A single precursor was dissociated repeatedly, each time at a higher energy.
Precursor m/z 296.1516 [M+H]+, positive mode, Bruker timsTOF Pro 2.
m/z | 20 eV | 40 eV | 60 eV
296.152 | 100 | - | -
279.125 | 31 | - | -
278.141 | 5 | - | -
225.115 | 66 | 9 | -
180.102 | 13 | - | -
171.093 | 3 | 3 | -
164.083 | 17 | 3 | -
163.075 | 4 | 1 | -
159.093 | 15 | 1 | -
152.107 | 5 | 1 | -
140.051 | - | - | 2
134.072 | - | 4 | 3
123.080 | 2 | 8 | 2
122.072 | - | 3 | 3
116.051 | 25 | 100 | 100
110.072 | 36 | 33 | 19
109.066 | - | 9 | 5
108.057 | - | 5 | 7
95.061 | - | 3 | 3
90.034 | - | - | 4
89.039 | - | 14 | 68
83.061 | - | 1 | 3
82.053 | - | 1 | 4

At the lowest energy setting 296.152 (C16H18N5O+) is the base peak; at the highest, 116.051 (C8H6N+) is.
Identify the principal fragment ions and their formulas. 279.125 C16H15N4O+; 225.115 C13H13N4+; 180.102 C8H12N4O+; 164.083 C8H10N3O+; 159.093 C10H11N2+; 116.051 C8H6N+; 110.072 C5H8N3+; 89.039 C7H5+. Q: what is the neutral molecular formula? C16H17N5O. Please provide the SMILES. Cn1cc(N2CCC(NCc3ccc(C#N)cc3)C2=O)cn1.
